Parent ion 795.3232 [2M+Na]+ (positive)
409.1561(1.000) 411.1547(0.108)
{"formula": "C21H26N2O3S", "instrument": "Bruker timsTOF Pro 2", "collision_energy": "20 eV", "ccs": "267.8"}
